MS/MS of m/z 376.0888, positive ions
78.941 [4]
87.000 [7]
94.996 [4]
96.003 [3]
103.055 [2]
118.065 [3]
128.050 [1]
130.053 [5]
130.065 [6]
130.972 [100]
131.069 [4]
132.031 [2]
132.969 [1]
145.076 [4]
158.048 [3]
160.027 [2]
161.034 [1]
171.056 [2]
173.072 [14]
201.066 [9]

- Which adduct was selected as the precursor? [M+H]+
- Exact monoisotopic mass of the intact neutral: 375.0808
- Based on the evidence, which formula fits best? C18H18ClN3O2S
- For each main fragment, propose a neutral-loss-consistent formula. 201.066 C11H9N2O2+; 173.072 C10H9N2O+; 130.972 C5H4ClS+
- Please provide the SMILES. CCN(Cc1ccc(Cl)s1)C(=O)c1ccc2[nH]c(=O)n(C3CC3)c2c1
- Which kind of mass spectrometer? Bruker timsTOF Pro 2
- CE: 60 eV
- Collision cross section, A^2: 189.9
